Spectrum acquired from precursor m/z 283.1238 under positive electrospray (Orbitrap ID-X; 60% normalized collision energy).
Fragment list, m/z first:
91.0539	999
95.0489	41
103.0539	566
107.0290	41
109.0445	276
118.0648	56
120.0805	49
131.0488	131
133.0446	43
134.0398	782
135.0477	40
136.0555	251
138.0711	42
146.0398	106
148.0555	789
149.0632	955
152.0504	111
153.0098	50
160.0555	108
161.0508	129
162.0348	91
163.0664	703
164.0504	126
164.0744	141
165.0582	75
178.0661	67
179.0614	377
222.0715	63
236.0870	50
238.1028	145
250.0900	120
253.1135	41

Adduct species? [M+H]+
Identify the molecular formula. C17H15FN2O
What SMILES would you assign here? CC1=NC(Cc2ccccc2)C(=O)Nc2ccc(F)cc21
